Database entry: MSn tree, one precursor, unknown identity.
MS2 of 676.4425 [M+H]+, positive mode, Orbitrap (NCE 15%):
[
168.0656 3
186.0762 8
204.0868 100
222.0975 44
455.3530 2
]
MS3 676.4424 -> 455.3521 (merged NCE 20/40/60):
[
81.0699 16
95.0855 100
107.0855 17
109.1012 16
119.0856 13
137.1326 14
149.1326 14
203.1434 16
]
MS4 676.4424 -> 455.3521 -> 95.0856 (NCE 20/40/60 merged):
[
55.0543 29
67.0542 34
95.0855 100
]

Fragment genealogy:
C38H62NO9+ -(C8H15NO6)-> C30H47O3+ -(C23H36O3)-> C7H11+
Give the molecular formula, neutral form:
C38H61NO9
Class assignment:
Prenol lipids / Terpene glycosides
Which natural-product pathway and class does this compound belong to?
Terpenoids; Triterpenoids; Oleanane triterpenoids
Output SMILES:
C(C)(=O)NC1C(OC2CCC3(C)C(CCC4(C)C3CC=C3C5CC(C)(C)CCC5(C(=O)O)C(O)CC34C)C2(C)C)OC(CO)C(O)C1O
Exam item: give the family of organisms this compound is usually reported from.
Fabaceae
